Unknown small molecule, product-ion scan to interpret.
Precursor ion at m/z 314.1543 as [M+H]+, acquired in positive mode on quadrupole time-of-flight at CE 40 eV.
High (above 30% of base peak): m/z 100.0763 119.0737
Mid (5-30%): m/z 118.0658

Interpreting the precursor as [M+H]+ gives M = 314.1543 - 1.0073, i.e. 313.1470 Da.
Elemental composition C14H23N3O3S (+3.2 ppm, RDBE 5), picked from 33 formulas within 10 ppm.
Explained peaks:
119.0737 C8H9N+, loss of C6H15N2O3S
118.0658 C8H8N+, loss of C6H16N2O3S
100.0763 C5H10NO+, loss of C9H14N2O2S
Substructure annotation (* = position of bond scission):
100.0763 *C(=O)CCC(C)N
Compound: CC(N)CCC(=O)NC(C)c1ccccc1NS(C)(=O)=O; Formula: C14H23N3O3S
Record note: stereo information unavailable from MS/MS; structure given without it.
